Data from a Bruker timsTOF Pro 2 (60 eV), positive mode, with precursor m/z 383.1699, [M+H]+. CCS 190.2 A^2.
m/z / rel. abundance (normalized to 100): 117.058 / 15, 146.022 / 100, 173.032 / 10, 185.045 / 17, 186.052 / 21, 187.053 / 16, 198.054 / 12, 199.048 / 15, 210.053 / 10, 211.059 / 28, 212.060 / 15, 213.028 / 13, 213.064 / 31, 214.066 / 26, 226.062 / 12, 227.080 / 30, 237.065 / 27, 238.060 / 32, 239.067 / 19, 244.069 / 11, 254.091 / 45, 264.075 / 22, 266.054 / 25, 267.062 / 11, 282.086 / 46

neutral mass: 382.1617
precursor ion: C18H22F3N4O2+
fragments: 282.086 C13H11F3N3O+; 266.054 C12H7F3N3O+; 264.075 C13H9F3N3+; 254.091 C14H12N3O2+; 146.022 C6H3F3N+
formula: C18H21F3N4O2
rdbe: 9
groups: amide; alcohol; pyridine; piperidine; pyrazole; trifluoromethyl
smiles: CC(C)c1c(C(=O)N2CCC(O)CC2)cnn1-c1ccc(C(F)(F)F)cn1
